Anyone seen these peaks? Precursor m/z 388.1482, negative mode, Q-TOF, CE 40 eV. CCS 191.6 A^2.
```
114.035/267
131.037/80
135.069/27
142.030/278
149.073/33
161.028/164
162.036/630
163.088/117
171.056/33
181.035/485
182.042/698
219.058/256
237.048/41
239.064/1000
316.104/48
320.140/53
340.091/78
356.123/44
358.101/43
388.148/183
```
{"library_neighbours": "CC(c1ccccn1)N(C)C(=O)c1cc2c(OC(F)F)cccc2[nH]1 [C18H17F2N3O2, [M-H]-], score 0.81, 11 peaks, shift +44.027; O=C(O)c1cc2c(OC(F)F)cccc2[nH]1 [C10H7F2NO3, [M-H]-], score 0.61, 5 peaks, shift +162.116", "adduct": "[M-H]-", "formula": "C20H21F2N3O3", "fragments": "239.064 C11H9F2N2O2-, 182.042 C9H6F2NO-, 162.036 C9H5FNO-", "smiles": "COc1c(C)cnc(CN(C)C(=O)c2cc3c(OC(F)F)cccc3[nH]2)c1C"}
